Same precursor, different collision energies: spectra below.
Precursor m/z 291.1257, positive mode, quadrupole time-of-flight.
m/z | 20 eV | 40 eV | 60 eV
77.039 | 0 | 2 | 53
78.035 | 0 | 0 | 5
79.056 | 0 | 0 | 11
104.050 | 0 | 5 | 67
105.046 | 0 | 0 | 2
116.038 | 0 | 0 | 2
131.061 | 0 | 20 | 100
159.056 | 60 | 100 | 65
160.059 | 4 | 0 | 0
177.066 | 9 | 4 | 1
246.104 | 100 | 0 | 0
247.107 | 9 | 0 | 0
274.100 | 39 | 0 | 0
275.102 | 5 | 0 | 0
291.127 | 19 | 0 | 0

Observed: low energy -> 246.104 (C13H13FN3O+) base peak; high energy -> 131.061 (C5H8FN2O+) base peak.
- Which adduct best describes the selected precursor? [M+H]+
- Elemental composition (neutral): C14H15FN4O2
- Structure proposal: Cc1ccn2cc(C(=O)N3CC(F)CC3C(N)=O)nc2c1
